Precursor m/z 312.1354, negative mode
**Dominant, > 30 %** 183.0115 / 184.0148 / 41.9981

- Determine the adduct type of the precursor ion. [M-H]-
- Monoisotopic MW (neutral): 313.1426
- What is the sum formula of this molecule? C17H19N3O3
- Proposed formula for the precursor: C17H18N3O3-
- Which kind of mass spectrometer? Orbitrap ID-X
- Which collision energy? 60% (normalized)
